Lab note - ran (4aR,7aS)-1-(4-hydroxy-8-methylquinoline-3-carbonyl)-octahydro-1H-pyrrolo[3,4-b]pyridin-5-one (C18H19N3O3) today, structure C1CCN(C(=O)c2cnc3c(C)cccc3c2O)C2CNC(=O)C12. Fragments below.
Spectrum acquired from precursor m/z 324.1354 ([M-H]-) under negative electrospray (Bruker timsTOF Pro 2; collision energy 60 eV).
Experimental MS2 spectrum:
high	129.058, 157.054, 158.062
mid	139.088, 183.055
low	130.066, 171.067, 213.064, 213.070
